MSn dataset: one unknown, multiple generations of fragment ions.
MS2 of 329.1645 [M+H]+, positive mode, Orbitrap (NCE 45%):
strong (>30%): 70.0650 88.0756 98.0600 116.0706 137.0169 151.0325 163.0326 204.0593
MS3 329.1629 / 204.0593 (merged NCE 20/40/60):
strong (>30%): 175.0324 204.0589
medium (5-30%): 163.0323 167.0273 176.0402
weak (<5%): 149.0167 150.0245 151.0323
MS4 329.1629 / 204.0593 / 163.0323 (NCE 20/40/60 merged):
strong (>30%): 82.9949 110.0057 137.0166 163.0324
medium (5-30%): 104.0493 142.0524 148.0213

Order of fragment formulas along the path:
C14H25N4O3S+, minus C4H15NO3 gives C10H10N3S+, minus C2H3N gives C8H7N2S+
Question: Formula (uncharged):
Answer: C14H24N4O3S
Question: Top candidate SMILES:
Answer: CC(C)NS(=O)(=O)c1cnccc1N1CCN(CCO)CC1
